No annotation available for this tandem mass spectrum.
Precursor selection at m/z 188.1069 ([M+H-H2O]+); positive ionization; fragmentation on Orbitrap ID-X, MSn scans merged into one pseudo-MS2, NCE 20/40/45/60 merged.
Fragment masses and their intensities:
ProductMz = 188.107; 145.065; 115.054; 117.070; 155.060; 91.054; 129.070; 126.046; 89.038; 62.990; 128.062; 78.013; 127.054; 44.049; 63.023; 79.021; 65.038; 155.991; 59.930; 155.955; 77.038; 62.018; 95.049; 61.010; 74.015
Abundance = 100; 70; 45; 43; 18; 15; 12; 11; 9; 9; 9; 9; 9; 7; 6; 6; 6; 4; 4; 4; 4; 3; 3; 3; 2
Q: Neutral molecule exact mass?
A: 205.1103
Q: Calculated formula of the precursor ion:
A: C12H14NO+
Q: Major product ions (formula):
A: 145.065 C10H9O+, 117.070 C9H9+, 115.054 C9H7+
Q: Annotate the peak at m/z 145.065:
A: C10H9O+
Q: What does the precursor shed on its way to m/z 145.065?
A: C2H5N
Q: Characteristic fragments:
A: 91.054 = benzyl/tropylium
Q: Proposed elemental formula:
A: C12H15NO2
Q: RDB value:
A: 6
Q: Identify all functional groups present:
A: carboxylic acid; tertiary amine; benzene ring; pyrrolidine
Q: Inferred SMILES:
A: CN1CC(C(=O)O)C(c2ccccc2)C1
